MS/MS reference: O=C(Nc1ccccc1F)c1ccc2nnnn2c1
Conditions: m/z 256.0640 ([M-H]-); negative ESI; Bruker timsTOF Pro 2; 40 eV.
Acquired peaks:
64.020  9
89.014  8
90.023  11
91.031  100
110.042  16
116.026  95
183.056  6
208.050  8
